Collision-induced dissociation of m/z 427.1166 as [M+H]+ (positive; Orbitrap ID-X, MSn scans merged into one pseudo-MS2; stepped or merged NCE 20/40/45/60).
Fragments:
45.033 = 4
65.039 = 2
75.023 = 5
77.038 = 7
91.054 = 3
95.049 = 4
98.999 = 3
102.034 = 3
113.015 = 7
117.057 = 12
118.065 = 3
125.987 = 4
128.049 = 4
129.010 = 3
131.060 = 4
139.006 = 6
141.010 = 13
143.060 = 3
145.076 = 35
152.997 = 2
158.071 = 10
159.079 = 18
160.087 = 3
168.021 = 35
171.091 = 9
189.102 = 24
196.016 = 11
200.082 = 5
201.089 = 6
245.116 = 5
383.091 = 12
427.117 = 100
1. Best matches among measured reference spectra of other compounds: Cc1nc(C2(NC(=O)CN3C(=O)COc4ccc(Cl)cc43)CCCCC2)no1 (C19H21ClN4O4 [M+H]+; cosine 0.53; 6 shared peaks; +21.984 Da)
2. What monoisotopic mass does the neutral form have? 426.1095
3. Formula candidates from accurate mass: C21H19ClN4O4 (-0.4 ppm), C13H21Cl2FN8O3 (-1.0 ppm), C12H23N6O7PS (+1.6 ppm), C16H28Cl2N4OS2 (+2.7 ppm); 134 CHNOPSFCl formulas within 5 ppm
4. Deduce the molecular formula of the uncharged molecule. C21H19ClN4O4
5. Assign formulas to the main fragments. 168.021 C8H7ClNO+; 159.079 C9H9N3+; 141.010 C7H6ClO+
6. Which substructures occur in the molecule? lactam; aniline nitrogen; benzene ring; morpholine; aryl chloride
7. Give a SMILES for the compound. O=C1COc2ccc(Cl)cc2N1Cc1nc(-c2ccc(N3CCOCC3)cc2)no1
8. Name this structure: 6-CHLORO-4-({3-[4-(MORPHOLIN-4-YL)PHENYL]-1,2,4-OXADIAZOL-5-YL}METHYL)-3,4-DIHYDRO-2H-1,4-BENZOXAZIN-3-ONE
